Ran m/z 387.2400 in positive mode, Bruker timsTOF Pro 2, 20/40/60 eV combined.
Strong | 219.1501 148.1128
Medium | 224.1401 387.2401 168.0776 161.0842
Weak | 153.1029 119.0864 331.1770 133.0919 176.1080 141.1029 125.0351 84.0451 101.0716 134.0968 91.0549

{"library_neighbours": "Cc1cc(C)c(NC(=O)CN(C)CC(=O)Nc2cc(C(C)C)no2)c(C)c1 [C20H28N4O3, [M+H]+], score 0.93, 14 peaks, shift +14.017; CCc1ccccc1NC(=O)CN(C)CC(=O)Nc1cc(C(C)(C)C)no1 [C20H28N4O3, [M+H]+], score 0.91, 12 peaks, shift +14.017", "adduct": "[M+H]+", "formula": "C21H30N4O3", "smiles": "Cc1cc(C)c(NC(=O)CN(C)CC(=O)Nc2cc(C(C)(C)C)no2)c(C)c1", "name": "N-(3-tert-butyl-1,2-oxazol-5-yl)-2-[methyl({[(2,4,6-trimethylphenyl)carbamoyl]methyl})amino]acetamide"}
